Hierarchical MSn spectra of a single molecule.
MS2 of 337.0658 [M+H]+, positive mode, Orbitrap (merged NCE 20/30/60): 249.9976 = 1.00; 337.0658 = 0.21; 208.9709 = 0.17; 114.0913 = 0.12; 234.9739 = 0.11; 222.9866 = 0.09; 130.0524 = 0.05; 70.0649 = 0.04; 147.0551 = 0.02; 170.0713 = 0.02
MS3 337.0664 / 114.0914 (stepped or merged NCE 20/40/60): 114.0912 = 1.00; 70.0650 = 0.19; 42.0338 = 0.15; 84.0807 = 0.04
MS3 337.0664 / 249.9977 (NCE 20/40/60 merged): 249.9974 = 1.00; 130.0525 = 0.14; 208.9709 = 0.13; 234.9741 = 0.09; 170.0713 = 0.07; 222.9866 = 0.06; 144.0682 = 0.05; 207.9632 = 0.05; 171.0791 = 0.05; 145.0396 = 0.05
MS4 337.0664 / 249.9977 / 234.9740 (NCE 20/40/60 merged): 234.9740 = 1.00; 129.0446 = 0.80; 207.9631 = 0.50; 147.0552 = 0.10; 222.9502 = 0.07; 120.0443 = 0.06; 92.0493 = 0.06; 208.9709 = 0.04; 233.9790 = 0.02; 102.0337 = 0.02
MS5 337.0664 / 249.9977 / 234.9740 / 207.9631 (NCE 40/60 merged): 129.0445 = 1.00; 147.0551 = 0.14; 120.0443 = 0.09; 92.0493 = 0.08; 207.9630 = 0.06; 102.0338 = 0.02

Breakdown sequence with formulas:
C14H18BrN4O+, minus C8H6BrN3 gives C6H12NO+
C14H18BrN4O+, minus C4H9NO gives C10H9BrN3+, minus CH3 gives C9H6BrN3+, minus CHN gives C8H5BrN2+
formula: C14H17BrN4O
smiles: C(CN1CCOCC1)Nc1ncc(Br)c2cccnc12
